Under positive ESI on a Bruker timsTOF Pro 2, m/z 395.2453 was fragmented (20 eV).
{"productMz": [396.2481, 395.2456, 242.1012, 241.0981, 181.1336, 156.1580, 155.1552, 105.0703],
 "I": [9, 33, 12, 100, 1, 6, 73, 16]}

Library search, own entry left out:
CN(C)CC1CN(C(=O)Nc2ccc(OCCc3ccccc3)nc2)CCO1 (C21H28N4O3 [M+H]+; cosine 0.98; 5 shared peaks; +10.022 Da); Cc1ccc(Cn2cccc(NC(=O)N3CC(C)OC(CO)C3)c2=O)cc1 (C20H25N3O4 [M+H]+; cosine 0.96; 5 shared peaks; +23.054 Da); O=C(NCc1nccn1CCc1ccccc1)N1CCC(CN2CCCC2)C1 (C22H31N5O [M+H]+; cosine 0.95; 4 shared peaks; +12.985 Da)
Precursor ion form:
[M+H]+
State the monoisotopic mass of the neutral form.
394.2369
So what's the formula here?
C23H30N4O2
Parent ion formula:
C23H31N4O2+
Any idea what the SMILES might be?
O=C(Nc1ccc(OCCc2ccccc2)nc1)N1CCC(CN2CCCC2)C1
So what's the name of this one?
N-[6-(2-phenylethoxy)pyridin-3-yl]-3-[(pyrrolidin-1-yl)methyl]pyrrolidine-1-carboxamide
